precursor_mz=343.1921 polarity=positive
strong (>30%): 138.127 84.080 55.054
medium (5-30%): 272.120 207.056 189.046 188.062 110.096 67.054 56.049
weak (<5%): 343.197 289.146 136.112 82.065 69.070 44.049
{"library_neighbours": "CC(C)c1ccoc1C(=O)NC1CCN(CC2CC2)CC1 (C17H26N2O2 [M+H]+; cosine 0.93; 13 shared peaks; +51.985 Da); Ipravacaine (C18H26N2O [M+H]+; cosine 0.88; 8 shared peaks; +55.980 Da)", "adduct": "[M+H]+", "neutral_mass": "342.1856", "formula": "C19H23FN4O", "smiles": "O=C(NC1CCN(CC2CC2)CC1)c1ccn(-c2ccc(F)cc2)n1", "instrument": "Orbitrap ID-X", "collision_energy": "NCE 45"}
